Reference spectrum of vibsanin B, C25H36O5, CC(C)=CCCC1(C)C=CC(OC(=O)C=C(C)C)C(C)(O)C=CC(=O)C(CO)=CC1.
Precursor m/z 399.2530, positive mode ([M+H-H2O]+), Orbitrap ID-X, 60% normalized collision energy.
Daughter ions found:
DOMINANT [above 30% of base peak]: 55.0541 [C4H7+], 83.0489 [C5H7O+]
INTERMEDIATE [5-30%]: 105.0696
MINOR [below 5%]: 43.0178, 53.0384 [C4H5+], 79.0540, 81.0696 [C6H9+], 91.0540, 93.0696, 95.0491, 95.0853, 107.0853, 119.0853, 131.0855, 143.0854, 145.1009, 155.0853, 157.1012
